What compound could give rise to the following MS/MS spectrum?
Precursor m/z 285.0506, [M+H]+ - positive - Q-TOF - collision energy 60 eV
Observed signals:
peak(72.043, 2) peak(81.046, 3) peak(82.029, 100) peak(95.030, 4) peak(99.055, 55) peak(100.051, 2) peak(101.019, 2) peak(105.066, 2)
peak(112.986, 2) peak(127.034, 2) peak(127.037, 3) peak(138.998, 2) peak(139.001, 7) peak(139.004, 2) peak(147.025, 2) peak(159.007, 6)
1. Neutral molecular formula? C12H10F2N2O2S
2. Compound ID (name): 2-[(3,4-difluorophenyl)sulfanyl]-N-(3-methyl-1,2-oxazol-5-yl)acetamide
3. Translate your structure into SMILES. Cc1cc(NC(=O)CSc2ccc(F)c(F)c2)on1
